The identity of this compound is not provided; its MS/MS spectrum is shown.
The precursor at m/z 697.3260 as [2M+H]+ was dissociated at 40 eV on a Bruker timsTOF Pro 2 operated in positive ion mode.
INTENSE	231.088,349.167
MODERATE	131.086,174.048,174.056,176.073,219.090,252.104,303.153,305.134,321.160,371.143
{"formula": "C20H20N4O2", "smiles": "COc1cccc(-n2cc(C(=O)N3CCC3Cc3ccccc3)nn2)c1"}
